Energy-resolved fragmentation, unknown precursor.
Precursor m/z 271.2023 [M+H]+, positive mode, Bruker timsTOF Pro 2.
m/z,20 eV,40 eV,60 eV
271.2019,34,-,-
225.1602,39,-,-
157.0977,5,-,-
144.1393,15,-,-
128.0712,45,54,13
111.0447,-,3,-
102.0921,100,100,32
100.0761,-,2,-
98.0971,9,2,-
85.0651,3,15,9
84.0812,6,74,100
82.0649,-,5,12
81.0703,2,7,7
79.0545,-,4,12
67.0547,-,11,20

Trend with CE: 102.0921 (C5H12NO+) dominant early, 84.0812 (C5H10N+) dominant late.
FORMULA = C14H26N2O3
SMILES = C1(OCC)CC(CCNC(=O)N2CCCC2CO)C1
